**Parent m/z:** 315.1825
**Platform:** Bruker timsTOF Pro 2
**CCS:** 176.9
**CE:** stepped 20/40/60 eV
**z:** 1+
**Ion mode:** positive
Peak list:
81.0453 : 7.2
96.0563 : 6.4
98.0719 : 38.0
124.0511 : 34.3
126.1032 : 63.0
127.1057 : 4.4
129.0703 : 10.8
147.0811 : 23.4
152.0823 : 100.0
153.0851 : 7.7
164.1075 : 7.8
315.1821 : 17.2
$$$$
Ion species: [M+H]+. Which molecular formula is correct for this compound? C17H22N4O2. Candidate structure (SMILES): CCn1ncc(C)c1NC(=O)NC1c2ccccc2CCC1O.
